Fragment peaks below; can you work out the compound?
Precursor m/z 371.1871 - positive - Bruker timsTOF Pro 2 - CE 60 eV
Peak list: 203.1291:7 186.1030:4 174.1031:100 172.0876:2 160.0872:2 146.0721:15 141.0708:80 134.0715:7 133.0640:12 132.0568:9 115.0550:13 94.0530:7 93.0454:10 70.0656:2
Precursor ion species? [M+H]+
Identify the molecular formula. C23H22N4O
Suggested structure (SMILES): O=C(Cc1cccc2ccccc12)N1CCCC(c2nnc3ccccn23)C1
